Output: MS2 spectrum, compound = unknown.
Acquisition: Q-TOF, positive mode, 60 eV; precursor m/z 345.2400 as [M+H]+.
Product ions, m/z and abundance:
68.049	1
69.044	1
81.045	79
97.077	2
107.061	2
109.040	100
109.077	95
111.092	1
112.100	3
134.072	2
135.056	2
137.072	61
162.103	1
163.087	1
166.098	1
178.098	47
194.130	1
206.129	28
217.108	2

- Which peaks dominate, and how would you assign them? 178.098 C9H12N3O+, 137.072 C7H9N2O+, 109.077 C6H9N2+, 109.040 C5H5N2O+, 81.045 C4H5N2+
- What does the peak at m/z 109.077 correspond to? C6H9N2+
- Which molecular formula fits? C18H28N6O
- Groups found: amide; tertiary amine; imidazole; pyrazole
- Structure, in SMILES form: c1cnc(CN2CCCN(C(=O)c3cc(C)nn3CC)CC2)n1CC
